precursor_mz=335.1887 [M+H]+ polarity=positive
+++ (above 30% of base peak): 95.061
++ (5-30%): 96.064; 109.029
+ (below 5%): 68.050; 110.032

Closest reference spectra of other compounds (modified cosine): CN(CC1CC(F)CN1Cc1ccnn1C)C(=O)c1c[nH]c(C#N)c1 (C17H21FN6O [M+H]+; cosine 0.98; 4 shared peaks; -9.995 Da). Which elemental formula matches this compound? C17H23FN4O2. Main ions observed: 109.029 C6H5O2+; 95.061 C5H7N2+. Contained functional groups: amide; tertiary amine; pyrrolidine; furan; pyrazole. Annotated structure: Cc1occc1C(=O)N(C)CC1CC(F)CN1Cc1ccnn1C. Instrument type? Bruker timsTOF Pro 2. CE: 60 eV. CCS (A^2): 173.8.
